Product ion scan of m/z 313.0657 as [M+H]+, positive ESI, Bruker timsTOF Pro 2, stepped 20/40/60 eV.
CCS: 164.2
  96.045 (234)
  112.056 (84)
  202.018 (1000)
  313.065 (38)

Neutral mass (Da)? 312.0580. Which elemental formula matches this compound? C13H13FN2O4S. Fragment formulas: 202.018 C7H8NO4S+; 112.056 C6H7FN+. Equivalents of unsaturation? 8. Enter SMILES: Cc1cc(CS(=O)(=O)CC(=O)Nc2ccccc2F)no1.
